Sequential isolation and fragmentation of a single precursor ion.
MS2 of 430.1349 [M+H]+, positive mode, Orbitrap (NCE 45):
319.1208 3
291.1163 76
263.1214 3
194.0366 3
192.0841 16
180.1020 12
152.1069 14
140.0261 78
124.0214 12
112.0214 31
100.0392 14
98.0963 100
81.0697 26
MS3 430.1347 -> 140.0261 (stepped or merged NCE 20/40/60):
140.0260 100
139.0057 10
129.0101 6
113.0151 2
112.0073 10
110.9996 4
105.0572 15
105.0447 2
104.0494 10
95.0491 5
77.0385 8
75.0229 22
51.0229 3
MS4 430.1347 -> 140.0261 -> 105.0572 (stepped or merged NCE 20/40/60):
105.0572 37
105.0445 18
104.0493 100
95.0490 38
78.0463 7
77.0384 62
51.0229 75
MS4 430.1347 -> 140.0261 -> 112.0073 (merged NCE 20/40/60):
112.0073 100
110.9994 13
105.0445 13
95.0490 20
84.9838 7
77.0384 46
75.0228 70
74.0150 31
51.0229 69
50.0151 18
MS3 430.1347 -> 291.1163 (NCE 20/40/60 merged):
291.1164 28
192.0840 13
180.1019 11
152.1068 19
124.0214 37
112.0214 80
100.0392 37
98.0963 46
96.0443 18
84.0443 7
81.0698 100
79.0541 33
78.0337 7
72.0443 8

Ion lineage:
C22H25ClN3O2S+ -(C15H18N2O2S)-> C7H7ClN+ -(Cl)-> C7H7N+
C22H25ClN3O2S+ -(C15H18N2O2S)-> C7H7ClN+ -(CH2N)-> C6H5Cl+
C22H25ClN3O2S+ -(C7H6ClN)-> C15H19N2O2S+
Question: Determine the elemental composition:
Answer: C22H24ClN3O2S
Question: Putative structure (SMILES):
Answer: O=C(C1CC(=O)N(c2ccc(Cl)cc2)C1)N1CCC(CSc2ccccn2)CC1
